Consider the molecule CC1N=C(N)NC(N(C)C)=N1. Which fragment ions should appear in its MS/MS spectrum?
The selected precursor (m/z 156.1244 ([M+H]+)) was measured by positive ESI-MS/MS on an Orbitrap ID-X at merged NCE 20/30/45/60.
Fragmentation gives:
43.0290/6% CH3N2+, 44.0493/27% C2H6N+, 46.0650/12% C2H8N+, 68.0240/20% C2H2N3+, 69.0445/4% C3H5N2+, 71.0601/53% C3H7N2+, 72.0805/11%, 85.0506/4% C2H5N4+, 86.0710/21% C3H8N3+, 96.0554/3% C4H6N3+, 113.0820/35% C4H9N4+, 156.1244/100% C6H14N5+
